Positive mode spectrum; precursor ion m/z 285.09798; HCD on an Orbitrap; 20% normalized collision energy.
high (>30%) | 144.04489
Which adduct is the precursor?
[M+H]+
Anyone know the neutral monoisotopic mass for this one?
284.0909
Composition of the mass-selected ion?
C14H13N4O3+
Identify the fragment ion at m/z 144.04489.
C9H6NO+
Assign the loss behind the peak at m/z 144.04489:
C5H7N3O2
Which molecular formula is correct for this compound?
C14H12N4O3
Output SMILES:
COC(=O)c1[nH]ncc1NC(=O)c1ccc2cc[nH]c2c1
